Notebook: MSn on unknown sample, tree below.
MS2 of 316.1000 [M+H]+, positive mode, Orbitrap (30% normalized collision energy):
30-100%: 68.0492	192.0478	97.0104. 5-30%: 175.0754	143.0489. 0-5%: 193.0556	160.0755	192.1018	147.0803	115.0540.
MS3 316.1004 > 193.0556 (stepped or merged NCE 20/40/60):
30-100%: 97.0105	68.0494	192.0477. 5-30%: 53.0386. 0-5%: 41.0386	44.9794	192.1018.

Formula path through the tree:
C17H18NO3S+ -(C7H7O2)-> C10H11NOS+
Write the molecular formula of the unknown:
C17H17NO3S
SMILES:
COc1ccccc1OCC#CCNC(=O)Cc1cccs1
